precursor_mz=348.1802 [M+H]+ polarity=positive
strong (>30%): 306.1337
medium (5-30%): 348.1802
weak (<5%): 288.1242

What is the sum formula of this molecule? C19H25NO5. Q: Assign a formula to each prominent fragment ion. 306.1337 C16H20NO5+. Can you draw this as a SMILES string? CCN(CC)C(=O)COc1ccc2oc(C)c(C(=O)OC(C)C)c2c1. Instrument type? Orbitrap ID-X. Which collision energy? 15% (normalized).
